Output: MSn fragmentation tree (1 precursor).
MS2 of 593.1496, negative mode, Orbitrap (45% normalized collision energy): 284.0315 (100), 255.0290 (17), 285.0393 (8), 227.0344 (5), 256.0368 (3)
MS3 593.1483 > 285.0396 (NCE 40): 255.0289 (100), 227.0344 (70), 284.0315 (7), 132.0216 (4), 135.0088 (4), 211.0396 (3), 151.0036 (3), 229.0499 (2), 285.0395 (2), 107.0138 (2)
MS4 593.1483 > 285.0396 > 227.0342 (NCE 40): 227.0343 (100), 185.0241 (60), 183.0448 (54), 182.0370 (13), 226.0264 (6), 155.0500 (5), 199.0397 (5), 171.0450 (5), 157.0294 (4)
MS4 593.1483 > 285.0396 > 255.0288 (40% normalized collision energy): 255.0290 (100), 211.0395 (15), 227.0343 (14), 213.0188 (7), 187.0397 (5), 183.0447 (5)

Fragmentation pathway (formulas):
C27H29O15- -(C12H20O9)-> C15H9O6- -(C2H2O2)-> C13H7O4-
C27H29O15- -(C12H20O9)-> C15H9O6- -(CH2O)-> C14H7O5-
adduct: [M-H]-
formula: C27H30O15
class: Phenylpropanoids and polyketides > Flavonoids > Flavonoid glycosides
np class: Shikimates and Phenylpropanoids / Flavonoids
name: kaempferol 3-neohesperidoside
smiles: CC1OC(OC2C(Oc3c(-c4ccc(O)cc4)oc4cc(O)cc(O)c4c3=O)OC(CO)C(O)C2O)C(O)C(O)C1O
